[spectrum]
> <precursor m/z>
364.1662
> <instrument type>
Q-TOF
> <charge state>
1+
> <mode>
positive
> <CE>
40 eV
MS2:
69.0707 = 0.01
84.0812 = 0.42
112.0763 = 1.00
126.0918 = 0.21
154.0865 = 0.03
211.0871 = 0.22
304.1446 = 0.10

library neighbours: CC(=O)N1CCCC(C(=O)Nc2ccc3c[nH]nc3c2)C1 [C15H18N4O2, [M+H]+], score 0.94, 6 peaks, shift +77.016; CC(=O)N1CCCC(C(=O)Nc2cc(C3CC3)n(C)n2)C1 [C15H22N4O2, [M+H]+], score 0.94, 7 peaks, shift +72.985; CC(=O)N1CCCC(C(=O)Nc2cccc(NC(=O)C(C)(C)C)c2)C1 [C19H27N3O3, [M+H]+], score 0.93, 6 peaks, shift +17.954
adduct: [M+H]+
neutral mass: 363.1583
formula: C21H21N3O3
diagnostic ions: 84.0812 = tetrahydropyridinium (piperidine type)
smiles: CC(=O)N1CCCC(C(=O)Nc2ccc(-c3nc4ccccc4o3)cc2)C1
